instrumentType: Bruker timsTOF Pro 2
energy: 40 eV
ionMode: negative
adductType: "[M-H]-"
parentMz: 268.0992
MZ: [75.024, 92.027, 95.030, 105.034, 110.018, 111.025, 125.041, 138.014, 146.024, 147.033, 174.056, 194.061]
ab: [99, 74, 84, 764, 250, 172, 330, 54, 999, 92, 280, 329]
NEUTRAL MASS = 269.1063
PRECURSOR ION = C13H15FNO4-
FRAGMENTS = 194.061 C13H8NO-, 174.056 C10H8NO2-, 146.024 C8H4NO2-, 125.041 C7H6FO-, 111.025 C6H4FO-, 110.018 C6H3FO-, 105.034 C7H5O-, 75.024 C6H3-
FORMULA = C13H16FNO4
RDBE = 6
GROUPS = carboxylic acid; amide; methoxy; benzene ring; aryl fluoride
SMILES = COc1ccc(C(=O)NC(C(=O)O)C(C)C)c(F)c1
